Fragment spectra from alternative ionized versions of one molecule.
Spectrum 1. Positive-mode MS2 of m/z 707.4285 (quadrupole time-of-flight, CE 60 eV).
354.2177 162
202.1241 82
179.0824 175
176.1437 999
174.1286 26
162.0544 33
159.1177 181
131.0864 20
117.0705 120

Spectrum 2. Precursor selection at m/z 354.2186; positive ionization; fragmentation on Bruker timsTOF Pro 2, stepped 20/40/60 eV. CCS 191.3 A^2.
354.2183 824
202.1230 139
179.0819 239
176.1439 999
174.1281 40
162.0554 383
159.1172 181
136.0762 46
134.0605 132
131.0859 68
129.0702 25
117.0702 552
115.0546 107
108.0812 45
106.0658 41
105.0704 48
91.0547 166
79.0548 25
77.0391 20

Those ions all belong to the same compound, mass 353.2106 from 707.4285 as [2M+H]+; 353.2113 from 354.2186 as [M+H]+.
Q: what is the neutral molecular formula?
C21H27N3O2
Which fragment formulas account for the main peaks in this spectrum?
from the [M+H]+ precursor, 179.0819 C9H11N2O2+, 176.1439 C12H18N+, 162.0554 C9H8NO2+, 159.1172 C12H15+, 117.0702 C9H9+
Structure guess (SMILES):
CCc1c(C(=O)N2C(C)CC(c3ccccc3)C2C)[nH]c(C)c1C(N)=O
